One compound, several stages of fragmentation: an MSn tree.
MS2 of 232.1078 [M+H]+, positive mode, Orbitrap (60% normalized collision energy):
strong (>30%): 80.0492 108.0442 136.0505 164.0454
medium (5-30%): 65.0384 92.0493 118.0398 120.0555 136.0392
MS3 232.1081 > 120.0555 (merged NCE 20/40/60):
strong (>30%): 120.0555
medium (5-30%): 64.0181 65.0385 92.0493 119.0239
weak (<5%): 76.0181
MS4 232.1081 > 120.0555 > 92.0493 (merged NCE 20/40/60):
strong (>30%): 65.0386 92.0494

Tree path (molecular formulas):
C12H14N3O2+ -(C6H8O2)-> C6H6N3+ -(N2)-> C6H6N+
Chemical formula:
C12H13N3O2
Molecule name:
1-cyclopentyl-1H-pyrazolo[3,4-b]pyridine-5-carboxylic acid
Structure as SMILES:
O=C(O)c1cnc2c(cnn2C2CCCC2)c1
